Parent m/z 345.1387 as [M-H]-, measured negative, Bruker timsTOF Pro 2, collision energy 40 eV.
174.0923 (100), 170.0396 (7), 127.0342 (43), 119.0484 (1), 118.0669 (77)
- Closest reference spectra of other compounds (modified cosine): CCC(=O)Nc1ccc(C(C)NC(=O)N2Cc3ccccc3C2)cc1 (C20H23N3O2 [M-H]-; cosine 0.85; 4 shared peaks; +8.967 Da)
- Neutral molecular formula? C17H22N4O2S
- Assigned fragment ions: 174.0923 C11H12NO-, 127.0342 C5H7N2S-, 118.0669 C8H8N-
- Chemical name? N-{4-[1-({[(4-methyl-1,3-thiazol-5-yl)methyl]carbamoyl}amino)ethyl]phenyl}propanamide
- Translate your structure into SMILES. CCC(=O)Nc1ccc(C(C)NC(=O)NCc2scnc2C)cc1
